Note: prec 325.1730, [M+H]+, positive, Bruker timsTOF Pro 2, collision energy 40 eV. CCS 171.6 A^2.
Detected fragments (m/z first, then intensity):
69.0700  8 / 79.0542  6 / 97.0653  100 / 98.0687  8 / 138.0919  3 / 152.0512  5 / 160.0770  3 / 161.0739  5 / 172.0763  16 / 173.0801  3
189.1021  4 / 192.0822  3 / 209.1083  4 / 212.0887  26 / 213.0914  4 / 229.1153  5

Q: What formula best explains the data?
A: C17H22F2N2O2
Q: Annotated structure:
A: CC1(C)CC1C(=O)NC1CCN(c2ccccc2OC(F)F)C1
